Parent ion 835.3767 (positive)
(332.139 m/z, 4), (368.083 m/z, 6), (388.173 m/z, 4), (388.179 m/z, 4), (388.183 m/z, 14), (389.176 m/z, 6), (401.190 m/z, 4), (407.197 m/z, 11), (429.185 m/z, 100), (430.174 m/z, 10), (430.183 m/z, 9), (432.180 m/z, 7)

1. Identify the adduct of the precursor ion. [2M+Na]+
2. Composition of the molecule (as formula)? C21H30N2O4S
3. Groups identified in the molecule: amide, sulfonamide, benzene ring
4. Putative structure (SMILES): Cc1ccc(S(=O)(=O)NC2CC2)cc1C(=O)NCC1CCC2(CCCCC2)O1
5. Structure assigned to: 5-(cyclopropylsulfamoyl)-2-methyl-N-({1-oxaspiro[4.5]decan-2-yl}methyl)benzamide
6. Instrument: Bruker timsTOF Pro 2
7. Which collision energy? stepped 20/40/60 eV
8. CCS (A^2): 277.1
